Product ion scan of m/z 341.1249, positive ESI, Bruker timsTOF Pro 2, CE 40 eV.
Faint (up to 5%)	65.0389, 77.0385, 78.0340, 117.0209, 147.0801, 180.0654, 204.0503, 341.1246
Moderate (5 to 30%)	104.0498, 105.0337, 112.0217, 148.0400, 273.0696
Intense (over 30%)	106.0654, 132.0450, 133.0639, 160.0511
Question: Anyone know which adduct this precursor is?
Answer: [M+H]+
Question: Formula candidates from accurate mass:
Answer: C17H16N4O4 (+1.4 ppm), C13H23F2N2O2PS (-2.8 ppm), C14H20ClF3N2O2 (+3.2 ppm), C8H19F3N4O7 (-8.7 ppm); 74 CHNOPSFCl formulas within 10 ppm
Question: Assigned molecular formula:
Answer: C17H16N4O4
Question: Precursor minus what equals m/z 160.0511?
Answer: C9H11NO3
Question: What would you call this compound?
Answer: methyl 2-[4-(1-methyl-1H-1,2,3-benzotriazole-5-amido)phenoxy]acetate
Question: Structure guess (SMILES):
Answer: COC(=O)COc1ccc(NC(=O)c2ccc3c(c2)nnn3C)cc1
